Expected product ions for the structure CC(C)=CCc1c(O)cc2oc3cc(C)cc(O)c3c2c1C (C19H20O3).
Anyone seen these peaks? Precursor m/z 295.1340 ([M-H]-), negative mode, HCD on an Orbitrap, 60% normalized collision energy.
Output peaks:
high (above 30% of base peak) at m/z 225.055 [C14H9O3-] 239.071 [C15H11O3-] 251.070.
mid (5-30%) at m/z 196.052 [C13H8O2-] 197.060 [C13H9O2-] 210.068 [C14H10O2-] 211.076 [C14H11O2-] 224.047 [C14H8O3-] 226.063 [C14H10O3-] 237.055 238.063 240.078 [C15H12O3-].
low (below 5%) at m/z 183.081 [C13H11O-] 209.060 [C14H9O2-] 212.047 [C13H8O3-] 223.076 [C15H11O2-] 250.062 252.078 265.085 [C17H13O3-].
